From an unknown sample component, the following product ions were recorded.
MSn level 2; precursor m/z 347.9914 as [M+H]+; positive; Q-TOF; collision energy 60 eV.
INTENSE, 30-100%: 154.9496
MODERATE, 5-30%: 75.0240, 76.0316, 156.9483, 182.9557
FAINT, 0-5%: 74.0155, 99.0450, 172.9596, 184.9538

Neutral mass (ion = [M+H]+): 347.9914 - 1.0073 = 346.9841 Da.
Allowing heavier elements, C12H14BrNO4S fits at +4.1 ppm (RDBE 6).
The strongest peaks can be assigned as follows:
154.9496 C6H4Br+, loss of C6H11NO4S
76.0316 C6H4+, loss of C6H11BrNO4S
75.0240 C6H3+, loss of C6H12BrNO4S
Q: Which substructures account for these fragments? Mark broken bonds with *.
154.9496 *c1ccc(Br)cc1
76.0316 *c1ccc(*)cc1
75.0240 *c1ccc(*)cc1
Result: (1s,3s)-3-(N-methyl-4-bromobenzenesulfonamido)cyclobutane-1-carboxylic acid | C12H14BrNO4S | CN(C1CC(C(=O)O)C1)S(=O)(=O)c1ccc(Br)cc1
